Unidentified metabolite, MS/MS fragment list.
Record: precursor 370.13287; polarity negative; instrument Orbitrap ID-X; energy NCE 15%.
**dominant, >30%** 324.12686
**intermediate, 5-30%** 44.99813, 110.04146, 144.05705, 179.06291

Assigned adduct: [M+HCOO]-. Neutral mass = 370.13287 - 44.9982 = 325.1347 Da.
Q: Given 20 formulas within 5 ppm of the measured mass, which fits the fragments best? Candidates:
C14H17F2N5O2 -1.1 ppm, 100%
C17H16FN5O +2.4 ppm, 100%
C15H21FN3O2P -2.7 ppm, 100%
The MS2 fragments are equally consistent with C17H16FN5O and with C14H17F2N5O2; C17H16FN5O is the formula (+2.4 ppm, RDBE 12).
Fragments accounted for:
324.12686 C17H15FN5O-, loss of formic acid from the adduct (CH2O2)
179.06291 C9H8FN2O-, loss of C9H9N3O2
144.05705 C8H6N3-, loss of C10H11FN2O3
110.04146 C6H5FN-, loss of C12H12N4O3
Structure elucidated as O=C(NCCn1ccc(-c2ccccn2)n1)Nc1ccc(F)cc1; its formula is C17H16FN5O.
